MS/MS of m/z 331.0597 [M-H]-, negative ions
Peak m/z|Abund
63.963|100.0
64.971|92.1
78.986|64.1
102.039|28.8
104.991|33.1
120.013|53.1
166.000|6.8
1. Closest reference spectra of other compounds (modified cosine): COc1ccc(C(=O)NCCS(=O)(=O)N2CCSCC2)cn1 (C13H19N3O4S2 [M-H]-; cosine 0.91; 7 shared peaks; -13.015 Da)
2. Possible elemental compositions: C13H17FN2O3S2 (+1.5 ppm), C12H13FN2O8 (+4.2 ppm), C16H8F4N4 (-4.6 ppm), C11H17ClN6S2 (+7.6 ppm), C12H16ClF3O5 (+9.5 ppm); 98 CHNOPSFCl formulas within 10 ppm
3. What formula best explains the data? C13H17FN2O3S2
4. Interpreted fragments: 120.013 C3H6NO2S-; 102.039 C4H8NS-; 78.986 CH3O2S-; 64.971 HO2S-; 63.963 O2S-
5. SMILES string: O=C(NCCS(=O)(=O)N1CCSCC1)c1ccc(F)cc1
6. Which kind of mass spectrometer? Bruker timsTOF Pro 2
7. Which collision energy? 60 eV
8. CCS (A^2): 170.8
